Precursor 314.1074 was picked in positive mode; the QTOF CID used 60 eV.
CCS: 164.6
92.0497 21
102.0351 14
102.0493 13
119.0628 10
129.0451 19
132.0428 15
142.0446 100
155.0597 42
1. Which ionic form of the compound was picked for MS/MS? [M+H]+
2. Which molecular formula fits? C15H15N5OS
3. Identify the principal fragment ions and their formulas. 155.0597 C10H7N2+; 142.0446 C5H8N3S+; 132.0428 C8H6NO+; 129.0451 C8H5N2+; 92.0497 C6H6N+
4. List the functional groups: amide, nitrile, thioether, benzene ring
5. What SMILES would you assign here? N#Cc1ccccc1NC(=O)CCSc1nncn1C1CC1
6. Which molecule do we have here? N-(2-cyanophenyl)-3-[(4-cyclopropyl-4H-1,2,4-triazol-3-yl)sulfanyl]propanamide
